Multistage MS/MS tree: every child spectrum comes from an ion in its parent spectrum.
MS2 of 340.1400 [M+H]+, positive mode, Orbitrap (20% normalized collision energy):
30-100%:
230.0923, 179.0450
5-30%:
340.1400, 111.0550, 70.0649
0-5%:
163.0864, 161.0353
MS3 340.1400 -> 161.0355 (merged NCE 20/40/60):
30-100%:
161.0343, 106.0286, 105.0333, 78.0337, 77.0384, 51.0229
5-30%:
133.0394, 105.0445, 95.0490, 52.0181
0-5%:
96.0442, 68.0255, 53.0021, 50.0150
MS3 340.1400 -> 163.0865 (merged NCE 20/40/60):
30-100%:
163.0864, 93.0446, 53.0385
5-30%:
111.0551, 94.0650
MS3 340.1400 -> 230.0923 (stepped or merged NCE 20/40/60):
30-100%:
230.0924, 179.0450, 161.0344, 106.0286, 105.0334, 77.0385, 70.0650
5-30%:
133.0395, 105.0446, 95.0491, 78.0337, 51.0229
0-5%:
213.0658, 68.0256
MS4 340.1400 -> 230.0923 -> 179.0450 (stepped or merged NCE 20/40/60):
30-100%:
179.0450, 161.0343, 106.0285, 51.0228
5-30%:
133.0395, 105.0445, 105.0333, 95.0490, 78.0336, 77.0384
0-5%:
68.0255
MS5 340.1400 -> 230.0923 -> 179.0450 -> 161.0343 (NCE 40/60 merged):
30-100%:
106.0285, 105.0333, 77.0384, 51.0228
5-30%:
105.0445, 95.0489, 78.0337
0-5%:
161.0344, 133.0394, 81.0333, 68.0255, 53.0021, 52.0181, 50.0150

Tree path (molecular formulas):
C17H18N5O3+ -(C9H13N3O)-> C8H5N2O2+
C17H18N5O3+ -(C8H7N3O2)-> C9H11N2O+
C17H18N5O3+ -(C5H6N2O)-> C12H12N3O2+
Molecular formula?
C17H17N5O3
Propose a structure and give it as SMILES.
Cc1nccc(OC2CCN(C(=O)c3cc(-c4ccco4)[nH]n3)C2)n1
